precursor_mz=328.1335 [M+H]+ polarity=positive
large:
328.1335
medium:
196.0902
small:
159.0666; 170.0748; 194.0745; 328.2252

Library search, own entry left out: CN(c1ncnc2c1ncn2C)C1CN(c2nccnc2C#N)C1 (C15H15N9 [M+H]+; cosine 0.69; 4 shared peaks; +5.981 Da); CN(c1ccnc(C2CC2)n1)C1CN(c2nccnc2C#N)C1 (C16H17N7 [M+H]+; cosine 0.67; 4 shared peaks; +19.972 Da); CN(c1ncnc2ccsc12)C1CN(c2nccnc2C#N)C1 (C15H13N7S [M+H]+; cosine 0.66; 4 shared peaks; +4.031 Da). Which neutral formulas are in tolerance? C11H22FN3O5S (-0.6 ppm), C15H17N7S (-1.2 ppm), C14H27ClFNS2 (+1.5 ppm), C12H18FN7OS (-4.7 ppm); 27 CHNOPSFCl formulas within 5 ppm. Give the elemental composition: C15H17N7S. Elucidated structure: CSc1nc(C)cc(N(C)C2CN(c3nccnc3C#N)C2)n1. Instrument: Orbitrap ID-X. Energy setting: 20% (normalized).
